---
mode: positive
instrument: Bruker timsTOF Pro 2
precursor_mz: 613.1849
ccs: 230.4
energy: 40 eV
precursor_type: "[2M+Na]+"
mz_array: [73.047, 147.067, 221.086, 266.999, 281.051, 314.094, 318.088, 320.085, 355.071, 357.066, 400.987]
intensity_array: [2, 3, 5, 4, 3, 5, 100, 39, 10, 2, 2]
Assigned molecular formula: C15H18ClNO3
